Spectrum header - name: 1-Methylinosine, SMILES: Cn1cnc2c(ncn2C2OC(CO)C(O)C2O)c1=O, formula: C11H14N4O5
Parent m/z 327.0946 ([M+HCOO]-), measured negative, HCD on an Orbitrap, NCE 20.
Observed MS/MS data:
```
44.998[15]
149.046[100]
```
